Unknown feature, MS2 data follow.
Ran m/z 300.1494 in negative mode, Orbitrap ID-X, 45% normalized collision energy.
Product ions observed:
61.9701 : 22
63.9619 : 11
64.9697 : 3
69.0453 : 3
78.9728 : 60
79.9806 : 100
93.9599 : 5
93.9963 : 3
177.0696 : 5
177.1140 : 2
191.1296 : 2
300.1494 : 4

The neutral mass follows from [M-H]- as 300.1494 + 1.0073 = 301.1567 Da.
Candidates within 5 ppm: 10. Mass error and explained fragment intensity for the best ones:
C12H23N5O2S -1.9 ppm, 98%
C10H17F2N9 -2.7 ppm, 6%
C20H19N3 -4.1 ppm, 4%
The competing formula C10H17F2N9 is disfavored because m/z 79.9806, explained by C12H23N5O2S as H2NO2S-, is not a subformula ion of it.
Best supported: C12H23N5O2S, mass error -1.9 ppm, RDBE 4.
Major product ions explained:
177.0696 C6H13N2O2S-, loss of C6H9N3
79.9806 H2NO2S-, loss of C12H20N4
78.9728 HNO2S-, loss of C12H21N4
64.9697 HO2S-, loss of C12H21N5
63.9619 O2S-, loss of C12H22N5
61.9701 NOS-, loss of C12H22N4O
Interpreted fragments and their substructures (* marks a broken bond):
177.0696 *N1CCCCC1CS(N)(=O)=O
79.9806 *S(N)(=O)=O
78.9728 *S(N)(=O)=O
The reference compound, n1nc(CN2CCCCC2CS(N)(=O)=O)n(CC)c1C, has the formula C12H23N5O2S.
